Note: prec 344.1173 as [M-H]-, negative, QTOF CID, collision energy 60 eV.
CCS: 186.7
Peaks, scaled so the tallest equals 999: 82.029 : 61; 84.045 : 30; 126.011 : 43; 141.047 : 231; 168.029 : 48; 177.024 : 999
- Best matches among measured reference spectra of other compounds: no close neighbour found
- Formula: C18H20ClN3O2
- What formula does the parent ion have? C18H19ClN3O2-
- Can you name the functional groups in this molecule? amide; lactam; benzene ring; pyridine; aryl chloride
- Assigned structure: CC(C)C(C(=O)Nc1ccc2c(Cl)cccc2n1)N1CCCC1=O
